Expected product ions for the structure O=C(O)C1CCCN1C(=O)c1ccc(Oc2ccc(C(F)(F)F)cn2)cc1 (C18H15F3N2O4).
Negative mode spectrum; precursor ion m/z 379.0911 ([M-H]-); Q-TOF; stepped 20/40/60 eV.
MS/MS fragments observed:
**dominant (30-100%)** 162.0174 [C6H3F3NO-], 379.0900 [C18H14F3N2O4-]
**intermediate (5-30%)** 335.1014 [C17H14F3N2O2-], 142.0118, 293.0906 [C15H12F3N2O-]
**minor (0-5%)** 160.0384, 238.0484 [C12H7F3NO-]
